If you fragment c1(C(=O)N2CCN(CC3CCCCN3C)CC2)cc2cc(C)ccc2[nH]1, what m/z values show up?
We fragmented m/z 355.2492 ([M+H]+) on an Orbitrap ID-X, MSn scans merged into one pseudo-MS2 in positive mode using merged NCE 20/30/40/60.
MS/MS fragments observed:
     Ion m/z       I(rel)   assignment
======================================
     41.0386         0.02        C3H5+
     42.0338         0.05       C2H4N+
     44.0495         0.04       C2H6N+
     55.0542         0.06        C4H7+
     56.0494         0.03       C3H6N+
     58.0650         0.33       C3H8N+
     68.0494         0.03       C4H6N+
     70.0650         0.08       C4H8N+
     84.0806         0.04      C5H10N+
    112.1118         1.00      C7H14N+
    355.2489         0.13   C21H31N4O+
